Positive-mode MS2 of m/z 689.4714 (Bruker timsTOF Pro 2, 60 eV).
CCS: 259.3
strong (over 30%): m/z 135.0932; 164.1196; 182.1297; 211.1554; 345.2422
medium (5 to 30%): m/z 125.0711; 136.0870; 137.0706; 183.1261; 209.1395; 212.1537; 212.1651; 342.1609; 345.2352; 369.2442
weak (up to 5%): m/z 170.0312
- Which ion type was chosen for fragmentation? [2M+H]+
- What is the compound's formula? C18H28N6O
- Output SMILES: Cc1ncc(C(C)NCC2OCCN(C)C2c2cncn2C)c(C)n1
